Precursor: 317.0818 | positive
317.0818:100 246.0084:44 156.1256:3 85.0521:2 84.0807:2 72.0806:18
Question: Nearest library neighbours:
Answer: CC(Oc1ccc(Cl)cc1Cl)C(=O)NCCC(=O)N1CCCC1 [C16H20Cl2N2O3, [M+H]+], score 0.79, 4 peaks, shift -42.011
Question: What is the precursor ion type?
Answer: [M+H]+
Question: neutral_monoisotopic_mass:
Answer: 316.0745
Question: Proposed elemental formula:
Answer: C14H18Cl2N2O2
Question: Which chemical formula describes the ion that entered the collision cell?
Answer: C14H19Cl2N2O2+
Question: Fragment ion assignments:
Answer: 246.0084 C10H10Cl2NO2+, 72.0806 C4H10N+
Question: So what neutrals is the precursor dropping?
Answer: C4H9N (pyrrolidine) to 246.0084
Question: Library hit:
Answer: 2-(2,4-dichlorophenoxy)-N-[2-(1-pyrrolidinyl)ethyl]acetamide
Question: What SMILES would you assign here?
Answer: O=C(COc1ccc(Cl)cc1Cl)NCCN1CCCC1
Question: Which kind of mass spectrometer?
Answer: Orbitrap ID-X
Question: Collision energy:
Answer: NCE 20
